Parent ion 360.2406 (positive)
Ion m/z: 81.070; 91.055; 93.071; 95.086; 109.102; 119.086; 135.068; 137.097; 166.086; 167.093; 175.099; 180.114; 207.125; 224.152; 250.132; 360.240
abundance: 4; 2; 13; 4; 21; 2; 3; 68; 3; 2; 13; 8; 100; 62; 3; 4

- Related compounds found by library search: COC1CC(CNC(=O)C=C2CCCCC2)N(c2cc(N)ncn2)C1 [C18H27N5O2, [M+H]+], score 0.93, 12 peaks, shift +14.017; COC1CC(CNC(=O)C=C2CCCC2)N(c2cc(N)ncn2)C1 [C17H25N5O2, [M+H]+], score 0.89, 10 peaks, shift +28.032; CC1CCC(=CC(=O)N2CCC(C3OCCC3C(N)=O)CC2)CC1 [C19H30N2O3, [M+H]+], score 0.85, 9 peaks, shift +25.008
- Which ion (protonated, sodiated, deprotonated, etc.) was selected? [M+H]+
- MONOISOTOPIC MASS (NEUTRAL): 359.2321
- Best-fit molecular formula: C19H29N5O2
- What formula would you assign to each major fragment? 224.152 C10H18N5O+, 207.125 C10H15N4O+, 137.097 C9H13O+
- Unsaturation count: 8
- Please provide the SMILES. COC1CC(CNC(=O)C=C2CCC(C)CC2)N(c2cc(N)ncn2)C1
- Instrument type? Bruker timsTOF Pro 2
- CE: 40 eV
- CCS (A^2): 197.5
